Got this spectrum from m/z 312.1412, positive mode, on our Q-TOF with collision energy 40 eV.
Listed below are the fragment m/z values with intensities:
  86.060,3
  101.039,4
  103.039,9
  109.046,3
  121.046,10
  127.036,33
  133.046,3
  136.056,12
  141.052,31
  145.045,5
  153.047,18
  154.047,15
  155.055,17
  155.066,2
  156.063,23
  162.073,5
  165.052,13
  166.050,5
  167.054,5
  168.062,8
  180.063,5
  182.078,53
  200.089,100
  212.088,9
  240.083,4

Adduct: [M+H]+
Formula: C16H19F2NO3
Groups: amide, benzene ring, morpholine, aryl fluoride
Name: 2-(cyclopropylmethoxy)-1-[2-(2,4-difluorophenyl)morpholin-4-yl]ethan-1-one
Smiles: O=C(COCC1CC1)N1CCOC(c2ccc(F)cc2F)C1
